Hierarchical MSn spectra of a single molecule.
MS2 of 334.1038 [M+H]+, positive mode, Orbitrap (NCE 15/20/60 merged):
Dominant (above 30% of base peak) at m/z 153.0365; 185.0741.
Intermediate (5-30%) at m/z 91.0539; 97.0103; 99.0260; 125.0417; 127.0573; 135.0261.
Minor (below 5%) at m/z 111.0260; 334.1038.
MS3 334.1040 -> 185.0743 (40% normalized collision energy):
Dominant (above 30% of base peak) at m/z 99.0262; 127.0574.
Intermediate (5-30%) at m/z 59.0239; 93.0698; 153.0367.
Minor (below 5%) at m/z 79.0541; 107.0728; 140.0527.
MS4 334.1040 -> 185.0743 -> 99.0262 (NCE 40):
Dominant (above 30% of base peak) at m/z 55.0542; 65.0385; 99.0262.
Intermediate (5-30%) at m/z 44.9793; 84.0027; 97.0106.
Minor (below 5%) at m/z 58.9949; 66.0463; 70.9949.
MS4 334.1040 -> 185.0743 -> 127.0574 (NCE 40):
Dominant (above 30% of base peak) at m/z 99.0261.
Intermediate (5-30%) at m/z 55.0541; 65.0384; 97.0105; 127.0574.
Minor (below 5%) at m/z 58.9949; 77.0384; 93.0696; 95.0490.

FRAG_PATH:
C16H20N3OS2+ -(C8H7NS)-> C8H13N2OS+ -(C3H6N2O)-> C5H7S+
C16H20N3OS2+ -(C8H7NS)-> C8H13N2OS+ -(CH2N2O)-> C7H11S+
{"formula": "C16H19N3OS2", "smiles": "CCc1c(C(=O)NNC(=S)NCc2ccccc2)csc1C"}
